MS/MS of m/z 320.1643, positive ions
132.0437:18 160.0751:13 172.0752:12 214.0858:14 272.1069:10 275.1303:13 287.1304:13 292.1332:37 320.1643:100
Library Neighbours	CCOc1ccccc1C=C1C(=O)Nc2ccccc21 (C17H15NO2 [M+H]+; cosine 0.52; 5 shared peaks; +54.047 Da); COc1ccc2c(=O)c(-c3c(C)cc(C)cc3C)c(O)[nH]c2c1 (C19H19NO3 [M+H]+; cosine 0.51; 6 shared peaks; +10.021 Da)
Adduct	[M+H]+
Candidate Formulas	C13H22F5NO2 (-0.1 ppm), C21H21NO2 (-0.6 ppm), C16H21F4NO (+3.4 ppm), C10H23F2N3O6 (+4.8 ppm); 16 CHNOPSFCl formulas within 5 ppm
Formula	C21H21NO2
Neutral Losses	C2H4 (ethylene) to 292.1332
Smiles	Cc1cc(C)c(-c2c(O)c3cccc4c3n(c2=O)CCC4)c(C)c1
Instrument	Orbitrap ID-X
Collision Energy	NCE 60%
